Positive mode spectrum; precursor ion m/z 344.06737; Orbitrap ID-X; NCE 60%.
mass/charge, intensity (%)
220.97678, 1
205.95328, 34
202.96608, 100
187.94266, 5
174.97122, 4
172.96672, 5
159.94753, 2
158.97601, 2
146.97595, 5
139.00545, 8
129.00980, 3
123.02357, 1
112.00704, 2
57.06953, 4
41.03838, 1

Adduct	[M+H]+
Formula	C13H15Cl2N5O2
Smiles	CCCCn1nnc(NC(=O)c2cc(Cl)cc(Cl)c2OC)n1
